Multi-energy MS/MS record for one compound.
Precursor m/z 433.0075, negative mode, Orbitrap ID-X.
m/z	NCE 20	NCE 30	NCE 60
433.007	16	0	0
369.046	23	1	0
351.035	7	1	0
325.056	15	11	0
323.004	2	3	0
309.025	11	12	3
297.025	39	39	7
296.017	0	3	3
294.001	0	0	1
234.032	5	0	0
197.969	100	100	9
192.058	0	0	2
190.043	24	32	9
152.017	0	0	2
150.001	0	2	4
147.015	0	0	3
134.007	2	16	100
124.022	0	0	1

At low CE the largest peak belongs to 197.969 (C7H4NO2S2-); by high CE, 134.007 (C7H4NS-) is largest.
{"adduct": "[M-H]-", "formula": "C19H15ClN2O4S2", "class": "Organoheterocyclic compounds > Benzothiazoles", "name": "Lanifibranor", "smiles": "O=C(O)CCCc1cc2cc(Cl)ccc2n1S(=O)(=O)c1ccc2ncsc2c1"}
